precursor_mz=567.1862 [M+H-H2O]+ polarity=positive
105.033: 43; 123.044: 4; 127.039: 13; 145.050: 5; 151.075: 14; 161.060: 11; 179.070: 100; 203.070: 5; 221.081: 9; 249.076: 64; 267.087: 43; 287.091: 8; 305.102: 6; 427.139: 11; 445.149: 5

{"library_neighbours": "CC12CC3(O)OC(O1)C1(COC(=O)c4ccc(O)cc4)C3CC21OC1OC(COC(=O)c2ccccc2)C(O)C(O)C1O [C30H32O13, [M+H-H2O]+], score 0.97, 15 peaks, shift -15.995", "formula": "C30H32O12", "fragments": "249.076 C13H13O5+; 179.070 C10H11O3+; 105.033 C7H5O+", "diagnostic_ions": "105.033 = benzoyl", "class": "Prenol lipids / Terpene glycosides", "np_class": "Terpenoids / Monoterpenoids", "groups": "ester, alcohol, glycoside, benzene ring", "smiles": "CC12CC3(O)OC(O1)C1(COC(=O)c4ccccc4)C3CC21OC1OC(COC(=O)c2ccccc2)C(O)C(O)C1O", "name": "Benzoylpaeoniflorin", "main_family": "Paeoniaceae", "instrument": "Orbitrap ID-X", "collision_energy": "NCE 15"}
